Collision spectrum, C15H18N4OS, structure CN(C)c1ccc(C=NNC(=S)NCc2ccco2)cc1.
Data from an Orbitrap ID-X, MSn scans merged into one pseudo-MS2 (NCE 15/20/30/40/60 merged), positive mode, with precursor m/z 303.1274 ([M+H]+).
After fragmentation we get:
Dominant (30-100%) | 81.033 [C5H5O+], 147.092 [C9H11N2+], 148.099 [C9H12N2+], 206.075 [C10H12N3S+], 303.128 [C15H19N4OS+]
Intermediate (5-30%) | 53.039 [C4H5+], 106.065 [C7H8N+], 121.089 [C8H11N+], 131.060 [C8H7N2+], 132.068 [C8H8N2+], 205.067, 222.094
